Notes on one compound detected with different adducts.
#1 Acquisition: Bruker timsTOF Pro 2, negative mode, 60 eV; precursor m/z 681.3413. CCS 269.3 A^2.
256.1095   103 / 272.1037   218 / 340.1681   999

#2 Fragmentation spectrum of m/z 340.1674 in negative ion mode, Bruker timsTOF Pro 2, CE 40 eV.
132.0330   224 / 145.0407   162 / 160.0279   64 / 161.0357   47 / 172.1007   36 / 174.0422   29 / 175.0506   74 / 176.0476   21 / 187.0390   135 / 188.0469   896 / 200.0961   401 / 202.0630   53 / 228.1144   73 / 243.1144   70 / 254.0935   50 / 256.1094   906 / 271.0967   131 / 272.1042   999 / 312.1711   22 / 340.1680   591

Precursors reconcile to 341.1743 from 681.3413 as [2M-H]-, 341.1747 from 340.1674 as [M-H]-.
1. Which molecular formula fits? C19H23N3O3
2. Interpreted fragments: from the [2M-H]- precursor, 340.1681 C19H22N3O3-; 272.1037 C14H14N3O3-; 256.1095 C14H14N3O2-
3. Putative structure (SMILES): O=C(c1ccc2c(c1)[nH]c(=O)n2C1CCCC1)N1CC(O)(C2CC2)C1
